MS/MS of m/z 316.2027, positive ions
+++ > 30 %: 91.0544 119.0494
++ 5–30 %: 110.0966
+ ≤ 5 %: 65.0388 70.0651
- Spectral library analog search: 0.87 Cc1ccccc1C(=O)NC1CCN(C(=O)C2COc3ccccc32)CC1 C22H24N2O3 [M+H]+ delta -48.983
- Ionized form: [M+H]+
- Calc. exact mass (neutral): 315.1947
- Molecular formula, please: C18H25N3O2
- Assign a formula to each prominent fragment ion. 119.0494 C8H7O+, 110.0966 C7H12N+, 91.0544 C7H7+, 65.0388 C5H5+
- The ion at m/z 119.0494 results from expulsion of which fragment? C10H19N3O
- double_bond_equivalents: 8
- Suggested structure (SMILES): Cc1ccccc1C(=O)N1CCC(N2CCCC2C(N)=O)CC1
- Instrument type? Bruker timsTOF Pro 2
- Which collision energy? 60 eV
- CCS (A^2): 180.7
